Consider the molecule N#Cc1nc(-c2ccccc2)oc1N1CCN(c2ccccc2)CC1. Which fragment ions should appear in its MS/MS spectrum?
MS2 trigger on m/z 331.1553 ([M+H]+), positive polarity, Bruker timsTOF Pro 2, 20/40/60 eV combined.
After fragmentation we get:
MZ=77.0391; rel=0.036; annotation=C6H5+
MZ=89.0389; rel=0.201; annotation=C7H5+
MZ=104.0500; rel=0.065; annotation=C7H6N+
MZ=106.0655; rel=0.025; annotation=C7H8N+
MZ=116.0504; rel=0.026; annotation=C8H6N+
MZ=118.0657; rel=0.032; annotation=C8H8N+
MZ=120.0811; rel=0.039; annotation=C8H10N+
MZ=132.0812; rel=0.061; annotation=C9H10N+
MZ=141.0453; rel=0.507; annotation=C9H5N2+
MZ=144.0790; rel=0.033
MZ=145.0782; rel=0.024; annotation=C9H9N2+
MZ=159.0921; rel=0.049; annotation=C10H11N2+
MZ=160.1002; rel=0.080; annotation=C10H12N2+
MZ=161.1078; rel=0.131; annotation=C10H13N2+
MZ=169.0405; rel=0.140; annotation=C10H5N2O+
MZ=171.0562; rel=0.033; annotation=C10H7N2O+
MZ=226.0999; rel=0.038; annotation=C13H12N3O+
MZ=228.1141; rel=0.107; annotation=C13H14N3O+
MZ=302.1524; rel=0.022; annotation=C19H18N4+
MZ=331.1572; rel=1.000; annotation=C20H19N4O+
